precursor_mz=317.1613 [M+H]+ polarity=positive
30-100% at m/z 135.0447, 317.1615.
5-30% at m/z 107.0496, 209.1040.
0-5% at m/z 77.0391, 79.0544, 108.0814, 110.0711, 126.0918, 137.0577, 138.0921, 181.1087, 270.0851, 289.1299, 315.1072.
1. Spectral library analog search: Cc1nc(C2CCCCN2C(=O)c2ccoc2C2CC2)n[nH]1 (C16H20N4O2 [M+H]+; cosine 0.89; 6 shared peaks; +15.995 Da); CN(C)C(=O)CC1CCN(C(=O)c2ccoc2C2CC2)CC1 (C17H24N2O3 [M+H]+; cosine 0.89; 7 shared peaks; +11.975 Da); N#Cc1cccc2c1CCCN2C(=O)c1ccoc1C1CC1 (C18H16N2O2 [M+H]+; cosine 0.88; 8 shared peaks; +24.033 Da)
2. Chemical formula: C16H20N4O3
3. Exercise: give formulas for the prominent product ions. 209.1040 C9H13N4O2+; 135.0447 C8H7O2+; 107.0496 C7H7O+
4. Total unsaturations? 9
5. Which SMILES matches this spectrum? COC1CN(C(=O)c2ccoc2C2CC2)CC1c1cn(C)nn1
6. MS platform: Bruker timsTOF Pro 2
7. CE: 20 eV
8. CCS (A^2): 172.9
